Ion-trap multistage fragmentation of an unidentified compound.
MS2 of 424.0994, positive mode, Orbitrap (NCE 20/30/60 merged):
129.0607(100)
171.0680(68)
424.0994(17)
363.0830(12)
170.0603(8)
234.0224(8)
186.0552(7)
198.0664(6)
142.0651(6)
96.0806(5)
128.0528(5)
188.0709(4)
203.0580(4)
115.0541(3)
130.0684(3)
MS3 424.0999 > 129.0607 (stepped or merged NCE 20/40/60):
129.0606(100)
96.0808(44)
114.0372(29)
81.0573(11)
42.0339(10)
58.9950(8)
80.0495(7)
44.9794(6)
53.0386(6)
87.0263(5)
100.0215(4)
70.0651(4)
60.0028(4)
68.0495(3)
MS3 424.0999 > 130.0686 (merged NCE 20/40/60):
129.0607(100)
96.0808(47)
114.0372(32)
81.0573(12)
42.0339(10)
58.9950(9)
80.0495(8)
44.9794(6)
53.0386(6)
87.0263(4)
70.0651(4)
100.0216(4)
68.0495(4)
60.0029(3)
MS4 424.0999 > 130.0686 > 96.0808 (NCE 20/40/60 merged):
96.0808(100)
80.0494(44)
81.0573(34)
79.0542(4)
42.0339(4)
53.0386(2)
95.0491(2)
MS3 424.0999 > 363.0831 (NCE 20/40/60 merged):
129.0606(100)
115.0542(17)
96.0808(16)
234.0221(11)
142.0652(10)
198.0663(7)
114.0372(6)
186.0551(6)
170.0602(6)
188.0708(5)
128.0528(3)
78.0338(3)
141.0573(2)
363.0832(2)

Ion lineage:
C18H22N3O5S2+ -(C12H11N2O5S)-> C6H11NS+
C18H22N3O5S2+ -(C12H10N2O5S)-> C6H12NS+ -(H2S)-> C6H10N+
C18H22N3O5S2+ -(CH3NO2)-> C17H19N2O3S2+
Ion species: [M+H]+
Q: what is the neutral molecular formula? C18H21N3O5S2
Class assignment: Organic oxygen compounds > Organooxygen compounds > Ethers
Structure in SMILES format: CC1(C)SCCN(S(=O)(=O)c2ccc(Oc3ccncc3)cc2)C1C(=O)NO
What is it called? Prinomastat
